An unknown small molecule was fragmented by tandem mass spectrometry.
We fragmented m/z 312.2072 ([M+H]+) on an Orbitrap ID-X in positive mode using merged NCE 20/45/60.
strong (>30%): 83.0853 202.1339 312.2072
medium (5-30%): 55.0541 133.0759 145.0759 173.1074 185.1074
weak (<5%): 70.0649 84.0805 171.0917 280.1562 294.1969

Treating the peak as [M+H]+ leaves a neutral of 312.2072 - 1.0073 = 311.1999 Da.
5 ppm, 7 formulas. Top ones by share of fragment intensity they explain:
C19H25N3O +0.5 ppm, 100%
C9H23F2N9O +1.8 ppm, 85%
C11H29N5O3S +2.6 ppm, 49%
C16H26FN3O2 -3.2 ppm, 44%
The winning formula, C19H25N3O, shows a +0.5 ppm deviation and RDBE 9.
Fragment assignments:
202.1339 C12H16N3+, loss of C7H10O
185.1074 C12H13N2+, loss of C7H13NO
173.1074 C11H13N2+, loss of C8H13NO
145.0759 C9H9N2+, loss of C10H17NO
133.0759 C8H9N2+, loss of C11H17NO
83.0853 C6H11+, loss of C13H15N3O
55.0541 C4H7+, loss of C15H19N3O
In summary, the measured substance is n1c(C2CCCN(C(=O)C3CCCCC3)C2)[nH]c2ccccc12, of composition C19H25N3O.
